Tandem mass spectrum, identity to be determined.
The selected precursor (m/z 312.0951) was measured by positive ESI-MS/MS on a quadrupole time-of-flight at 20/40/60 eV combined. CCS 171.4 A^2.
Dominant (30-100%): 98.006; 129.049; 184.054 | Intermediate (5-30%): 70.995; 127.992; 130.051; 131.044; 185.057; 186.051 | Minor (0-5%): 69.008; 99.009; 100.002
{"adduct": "[M+H]+", "neutral_mass": "311.0875", "precursor_ion": "C12H18N5OS2+", "fragments": "184.054 C7H10N3OS+; 129.049 C5H9N2S+; 127.992 C3H2N3OS+; 98.006 C4H4NS+; 69.008 C2HN2O+", "formula": "C12H17N5OS2", "rdbe": "7", "groups": "urea; thiazole", "smiles": "CN(Cc1cscn1)C(=O)Nc1nnc(C(C)(C)C)s1"}
